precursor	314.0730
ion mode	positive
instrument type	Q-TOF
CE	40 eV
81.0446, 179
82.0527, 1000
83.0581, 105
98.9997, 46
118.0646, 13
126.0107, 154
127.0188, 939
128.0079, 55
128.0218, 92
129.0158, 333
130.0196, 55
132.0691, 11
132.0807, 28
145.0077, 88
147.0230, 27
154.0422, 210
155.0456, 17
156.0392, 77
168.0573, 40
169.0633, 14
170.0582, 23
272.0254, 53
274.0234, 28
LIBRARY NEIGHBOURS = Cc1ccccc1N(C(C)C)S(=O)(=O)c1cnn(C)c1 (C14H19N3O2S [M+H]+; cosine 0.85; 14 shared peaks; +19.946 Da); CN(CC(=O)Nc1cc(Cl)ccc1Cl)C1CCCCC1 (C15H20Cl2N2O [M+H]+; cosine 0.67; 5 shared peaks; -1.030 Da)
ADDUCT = [M+H]+
CANDIDATE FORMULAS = C10H11N5O7 (-0.4 ppm), C13H16ClN3O2S (+1.8 ppm), C11H9F6N3O (+2.4 ppm), C9H6F3N9O (+3.1 ppm); 64 CHNOPSFCl formulas within 10 ppm
FORMULA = C13H16ClN3O2S
GROUPS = aniline nitrogen; sulfonamide; benzene ring; pyrazole; aryl chloride
SMILES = CC(C)N(c1ccc(Cl)cc1)S(=O)(=O)c1cnn(C)c1
